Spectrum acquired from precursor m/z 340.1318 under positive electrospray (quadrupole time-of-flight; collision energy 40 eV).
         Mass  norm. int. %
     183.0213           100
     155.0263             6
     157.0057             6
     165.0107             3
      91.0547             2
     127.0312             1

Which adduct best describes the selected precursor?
[M+H]+
Anyone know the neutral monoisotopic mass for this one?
339.1237
What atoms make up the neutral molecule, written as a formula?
C17H22ClNO4
What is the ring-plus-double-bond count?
7
Structural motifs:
carboxylic acid, tertiary amine, benzene ring, aryl chloride
What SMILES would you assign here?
O=C(O)CC1CCCN(Cc2cc(Cl)c3c(c2)OCCO3)CC1
